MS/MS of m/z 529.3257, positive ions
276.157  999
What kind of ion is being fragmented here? [2M+Na]+
Neutral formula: C14H23NO3
Instrument: Bruker timsTOF Pro 2
CE: 40 eV
CCS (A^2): 231.6
